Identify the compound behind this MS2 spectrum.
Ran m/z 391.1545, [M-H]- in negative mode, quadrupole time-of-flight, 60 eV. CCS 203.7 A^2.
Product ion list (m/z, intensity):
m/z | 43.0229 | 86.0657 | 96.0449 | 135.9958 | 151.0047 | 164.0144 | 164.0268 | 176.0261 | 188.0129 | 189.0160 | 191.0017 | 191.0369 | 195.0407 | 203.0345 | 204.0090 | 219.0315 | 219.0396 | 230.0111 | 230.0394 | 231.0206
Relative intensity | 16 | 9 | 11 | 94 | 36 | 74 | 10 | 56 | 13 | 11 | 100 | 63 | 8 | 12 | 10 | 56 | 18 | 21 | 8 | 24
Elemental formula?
C19H25ClN4O3
Which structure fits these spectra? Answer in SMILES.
CCOCC1CN(C(=O)Nc2cnn(-c3ccc(Cl)cc3)c2CC)CCO1
